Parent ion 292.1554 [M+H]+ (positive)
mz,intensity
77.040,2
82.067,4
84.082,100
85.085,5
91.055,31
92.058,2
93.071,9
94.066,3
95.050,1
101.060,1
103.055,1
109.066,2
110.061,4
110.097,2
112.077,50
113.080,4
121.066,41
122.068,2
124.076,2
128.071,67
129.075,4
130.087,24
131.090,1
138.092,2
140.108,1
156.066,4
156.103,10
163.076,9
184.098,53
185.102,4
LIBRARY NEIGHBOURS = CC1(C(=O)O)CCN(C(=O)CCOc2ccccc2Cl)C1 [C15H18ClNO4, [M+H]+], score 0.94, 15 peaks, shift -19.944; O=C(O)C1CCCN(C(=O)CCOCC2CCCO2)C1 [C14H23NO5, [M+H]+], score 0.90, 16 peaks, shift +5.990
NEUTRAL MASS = 291.1471
FORMULA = C16H21NO4
PRECURSOR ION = C16H22NO4+
SMILES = Cc1cccc(OCCC(=O)N2CCCC(C(=O)O)C2)c1
INSTRUMENT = Bruker timsTOF Pro 2
COLLISION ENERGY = 40 eV
CCS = 170.7
